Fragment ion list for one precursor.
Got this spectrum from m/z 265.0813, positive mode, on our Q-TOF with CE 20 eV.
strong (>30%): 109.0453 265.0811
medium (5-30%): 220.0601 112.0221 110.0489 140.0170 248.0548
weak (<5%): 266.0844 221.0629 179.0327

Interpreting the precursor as [M+H]+ gives M = 265.0813 - 1.0073, i.e. 264.0740 Da.
Against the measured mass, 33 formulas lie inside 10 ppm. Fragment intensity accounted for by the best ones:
C10H14F2N2O2S -1.4 ppm, 81%
C13H13FN2OS +2.9 ppm, 91%
C10H17FN2OS2 -9.9 ppm, 77%
The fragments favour C13H13FN2OS (+2.9 ppm; RDBE 8).
Main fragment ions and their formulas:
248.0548 C13H11FNOS+, loss of ammonia (H3N)
140.0170 C6H6NOS+, loss of C7H8FN
109.0453 C7H6F+, loss of C6H8N2OS; fluorobenzyl
Substructures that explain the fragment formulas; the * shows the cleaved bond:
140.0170 *C(=O)Cc1csc(C)n1
109.0453 *Cc1ccc(F)cc1
In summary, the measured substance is c1cc(CNC(=O)Cc2csc(C)n2)ccc1F, of composition C13H13FN2OS.
